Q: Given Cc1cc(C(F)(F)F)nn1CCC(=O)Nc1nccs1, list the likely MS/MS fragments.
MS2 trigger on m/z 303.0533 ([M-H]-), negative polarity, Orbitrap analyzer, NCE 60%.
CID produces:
# intense (30-100%)
149.0323
# moderate (5-30%)
129.0262 81.0139 101.0201
